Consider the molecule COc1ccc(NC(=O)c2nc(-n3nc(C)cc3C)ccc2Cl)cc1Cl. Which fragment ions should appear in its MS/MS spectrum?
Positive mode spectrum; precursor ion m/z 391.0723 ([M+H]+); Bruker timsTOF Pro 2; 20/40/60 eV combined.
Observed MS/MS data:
143.0616:0.03
156.0565:0.03 C9H6N3+
170.0722:0.18 C10H8N3+
171.0800:1.00
206.0487:0.38 C10H9ClN3+
224.0597:0.02
234.0436:0.29 C11H9ClN3O+
252.0540:0.03
373.0630:0.14 C18H15Cl2N4O+
391.0728:0.61 C18H17Cl2N4O2+
Ion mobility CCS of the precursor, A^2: 192.2
